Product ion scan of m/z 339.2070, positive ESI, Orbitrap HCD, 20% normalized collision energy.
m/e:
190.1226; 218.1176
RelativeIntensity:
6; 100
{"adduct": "[M+H]+", "neutral_mass": "338.1994", "candidate_formulas": "C21H26N2O2 (+0.9 ppm), C15H32Cl2N4 (-2.0 ppm), C13H30N4O4S (+2.8 ppm), C16H26F4N2O (+4.7 ppm); 15 CHNOPSFCl formulas within 5 ppm", "formula": "C21H26N2O2", "precursor_ion": "C21H27N2O2+", "smiles": "N(C(=O)CCCC(=O)Nc1ccc(C)c(C)c1)c1ccc(C)c(C)c1"}
